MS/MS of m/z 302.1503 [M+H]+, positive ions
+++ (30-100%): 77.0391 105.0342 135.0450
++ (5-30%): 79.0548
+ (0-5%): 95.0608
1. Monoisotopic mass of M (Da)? 301.1426
2. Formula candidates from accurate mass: C16H19N3O3 (+1.3 ppm), C11H19F4N3O2 (+5.6 ppm), C9H24FN5OS2 (+7.9 ppm), C9H24N3O6P (+9.1 ppm); 31 CHNOPSFCl formulas within 10 ppm
3. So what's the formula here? C16H19N3O3
4. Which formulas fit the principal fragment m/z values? 135.0450 C8H7O2+; 105.0342 C7H5O+; 77.0391 C6H5+
5. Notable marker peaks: 77.0391 = phenyl
6. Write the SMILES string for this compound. Cn1nccc1C1OCCC1NCc1cccc2c1OCO2
7. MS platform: Bruker timsTOF Pro 2
8. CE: 60 eV
9. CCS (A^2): 170.2
